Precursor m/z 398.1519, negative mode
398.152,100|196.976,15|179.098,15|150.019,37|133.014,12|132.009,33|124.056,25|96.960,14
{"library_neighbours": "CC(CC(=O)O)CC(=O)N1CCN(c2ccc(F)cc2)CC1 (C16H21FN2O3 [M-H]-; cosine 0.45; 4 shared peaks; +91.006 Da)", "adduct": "[M-H]-", "neutral_mass": "399.1594", "candidate_formulas": "C21H22FN3O4 (-0.6 ppm), C12H24F2N7O4P (-0.9 ppm), C13H26FN5O6S (+1.0 ppm), C21H25ClF3NO (+3.8 ppm), C20H25F3NO2P (+4.2 ppm); 61 CHNOPSFCl formulas within 5 ppm", "formula": "C21H22FN3O4", "precursor_ion": "C21H21FN3O4-", "fragments": "179.098 C10H12FN2-, 150.019 C7H4NO3-, 132.009 C7H2NO2-, 124.056 C7H7FN-", "rdbe": "12", "smiles": "c1cc(F)ccc1N1CCN(C(=O)C(=O)Nc2ccc3c(c2)OC(C)(C)O3)CC1", "instrument": "Orbitrap ID-X", "collision_energy": "stepped or merged NCE 20/45/60"}
